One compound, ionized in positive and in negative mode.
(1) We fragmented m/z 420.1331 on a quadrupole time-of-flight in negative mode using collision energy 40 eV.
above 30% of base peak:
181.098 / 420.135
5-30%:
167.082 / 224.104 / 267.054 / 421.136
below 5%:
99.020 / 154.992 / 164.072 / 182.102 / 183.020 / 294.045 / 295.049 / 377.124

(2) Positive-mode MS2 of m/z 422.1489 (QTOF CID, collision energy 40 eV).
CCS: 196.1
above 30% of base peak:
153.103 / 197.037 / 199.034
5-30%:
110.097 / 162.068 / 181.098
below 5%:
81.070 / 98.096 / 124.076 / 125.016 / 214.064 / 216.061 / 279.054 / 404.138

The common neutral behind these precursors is 421.1404 from 420.1331 as [M-H]-; 421.1416 from 422.1489 as [M+H]+.
Q: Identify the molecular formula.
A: C20H24ClN3O5
Q: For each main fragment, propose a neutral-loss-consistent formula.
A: from the [M-H]- precursor, 267.054 C12H12ClN2O3-, 224.104 C10H14N3O3-, 181.098 C9H13N2O2-, 167.082 C8H11N2O2-, 154.992 C7H4ClO2-
Q: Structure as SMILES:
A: O=C(CN1C(=O)NC2(CCCCC2)C1=O)NCCc1cc(Cl)c2c(c1)OCCO2
